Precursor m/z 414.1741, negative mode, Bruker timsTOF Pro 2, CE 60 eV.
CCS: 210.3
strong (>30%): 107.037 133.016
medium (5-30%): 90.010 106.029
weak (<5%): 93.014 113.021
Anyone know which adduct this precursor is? [M-H]-. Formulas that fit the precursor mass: C24H22FN5O (+1.3 ppm), C21H23F2N5O2 (-1.5 ppm), C13H30FN7O3S2 (-5.3 ppm), C13H27F6N5OS (-6.4 ppm), C18H29N3O6S (+8.8 ppm); 105 CHNOPSFCl formulas within 10 ppm. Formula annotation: C21H23F2N5O2. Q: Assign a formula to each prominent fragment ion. 133.016 C5HN4O-, 113.021 C6H3F2-, 106.029 C6H4NO-, 90.010 C4N3-. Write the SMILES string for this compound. CC(C)(C)n1cc(C#N)c(NC(=O)C2CCN(C(=O)c3ccc(F)cc3F)CC2)n1.
